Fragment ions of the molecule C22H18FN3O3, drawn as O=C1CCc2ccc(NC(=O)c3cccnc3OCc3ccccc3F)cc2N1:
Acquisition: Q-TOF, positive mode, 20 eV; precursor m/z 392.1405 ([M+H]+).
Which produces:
mz,intensity
109.0453,4
122.0243,6
230.0616,100
374.1306,9
392.1408,15
